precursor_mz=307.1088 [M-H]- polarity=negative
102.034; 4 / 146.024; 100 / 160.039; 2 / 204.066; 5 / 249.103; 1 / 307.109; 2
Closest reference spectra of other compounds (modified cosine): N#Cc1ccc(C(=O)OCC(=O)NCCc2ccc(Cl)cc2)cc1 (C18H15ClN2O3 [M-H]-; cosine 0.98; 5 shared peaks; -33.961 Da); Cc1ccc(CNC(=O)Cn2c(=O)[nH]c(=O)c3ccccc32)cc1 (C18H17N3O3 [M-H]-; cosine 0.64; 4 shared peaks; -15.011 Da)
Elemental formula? C18H16N2O3
Assign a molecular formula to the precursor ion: C18H15N2O3-
Translate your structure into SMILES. N#Cc1cccc(C(=O)OCC(=O)NCCc2ccccc2)c1
Which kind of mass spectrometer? Orbitrap ID-X
Collision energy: 15% (normalized)
